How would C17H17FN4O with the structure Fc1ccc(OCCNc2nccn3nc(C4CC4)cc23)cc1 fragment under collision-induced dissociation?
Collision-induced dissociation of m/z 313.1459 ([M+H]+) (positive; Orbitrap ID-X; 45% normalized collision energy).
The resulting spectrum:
mass/charge  rel. int.  label
107.060  4
120.056  6  C6H6N3+
134.071  30
135.079  33
139.056  5  C8H8FO+
146.071  8  C8H8N3+
158.071  4  C9H8N3+
159.067  4  C8H7N4+
159.080  4
160.087  8  C9H10N3+
173.083  18  C9H9N4+
174.090  40
175.098  6  C9H11N4+
187.098  10  C10H11N4+
201.114  100  C11H13N4+
313.147  9  C17H18FN4O+
